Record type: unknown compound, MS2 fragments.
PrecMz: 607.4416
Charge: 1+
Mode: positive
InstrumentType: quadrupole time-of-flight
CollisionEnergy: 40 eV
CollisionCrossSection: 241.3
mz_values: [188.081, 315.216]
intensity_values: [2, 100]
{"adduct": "[2M+Na]+", "neutral_mass": "292.2263", "precursor_ion": "C32H56N8NaO2+", "fragments": "315.216 C16H28N4NaO+", "formula": "C16H28N4O", "rdbe": "5", "groups": "urea, pyrazole", "smiles": "Cc1c(CCNC(=O)N2CCC(C)CC(C)C2)cnn1C"}
